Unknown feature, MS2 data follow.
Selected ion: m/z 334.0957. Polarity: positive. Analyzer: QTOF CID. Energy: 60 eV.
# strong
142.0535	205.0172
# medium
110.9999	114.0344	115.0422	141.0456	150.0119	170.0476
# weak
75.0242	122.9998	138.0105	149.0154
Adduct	[M+H]+
Formula	C16H16ClN3O3
Smiles	CC1(C(=O)O)CCN(C(=O)c2ccn(-c3cccc(Cl)c3)n2)C1
